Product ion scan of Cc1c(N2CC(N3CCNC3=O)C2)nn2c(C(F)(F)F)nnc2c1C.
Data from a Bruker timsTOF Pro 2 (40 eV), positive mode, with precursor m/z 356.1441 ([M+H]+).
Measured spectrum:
ABUNDANT: m/z 244.0814
LESS ABUNDANT: m/z 87.0559,97.0766,111.0561,224.0747,270.0973,327.1184
LOW ABUNDANCE: m/z 99.0559,113.0718,140.0829,190.0592,217.0705,258.0970
